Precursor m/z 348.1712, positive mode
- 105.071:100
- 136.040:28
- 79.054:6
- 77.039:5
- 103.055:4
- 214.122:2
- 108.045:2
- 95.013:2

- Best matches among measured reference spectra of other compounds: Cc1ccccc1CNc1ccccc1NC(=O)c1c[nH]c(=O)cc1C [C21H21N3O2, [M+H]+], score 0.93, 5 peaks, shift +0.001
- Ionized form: [M+H]+
- Possible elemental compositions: C10H26FN5O5S (+0.2 ppm), C21H21N3O2 (+1.6 ppm), C11H27F2N5OS2 (+4.1 ppm), C13H26ClN7S (-5.7 ppm), C17H27ClFNO3 (-7.0 ppm); 51 CHNOPSFCl formulas within 10 ppm
- Best-fit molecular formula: C21H21N3O2
- Interpreted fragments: 136.040 C7H6NO2+, 105.071 C8H9+, 103.055 C8H7+, 79.054 C6H7+, 77.039 C6H5+
- double_bond_equivalents: 13
- Please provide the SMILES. Cc1ccccc1CNc1ccccc1NC(=O)c1ccc(=O)n(C)c1
- Instrument: Bruker timsTOF Pro 2
- Which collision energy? 40 eV
- Collision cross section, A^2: 184.6
